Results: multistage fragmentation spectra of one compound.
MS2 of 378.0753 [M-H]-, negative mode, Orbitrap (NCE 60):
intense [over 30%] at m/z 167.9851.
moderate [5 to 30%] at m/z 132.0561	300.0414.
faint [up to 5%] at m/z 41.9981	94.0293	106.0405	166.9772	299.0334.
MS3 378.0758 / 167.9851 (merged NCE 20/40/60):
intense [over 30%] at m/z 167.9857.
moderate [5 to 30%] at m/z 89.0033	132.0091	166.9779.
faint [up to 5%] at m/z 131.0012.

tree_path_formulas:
C19H13ClN5O2-, minus C12H10N4 gives C7H3ClNO2-
{"formula": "C19H14ClN5O2", "smiles": "O(c1ccncc1)c1ccc(NC(=O)c2cnc3n[nH]c(C)c3c2)cc1Cl"}
